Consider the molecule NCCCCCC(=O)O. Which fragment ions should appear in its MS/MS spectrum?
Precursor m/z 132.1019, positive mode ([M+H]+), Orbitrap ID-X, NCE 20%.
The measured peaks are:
69.0695:75[C5H9+] 73.0644:10[C4H9O+] 79.0538:25[C6H7+] 96.0803:21[C6H10N+] 97.0644:13[C6H9O+] 114.0909:100[C6H12NO+] 115.0749:10[C6H11O2+] 132.1015:23[C6H14NO2+]
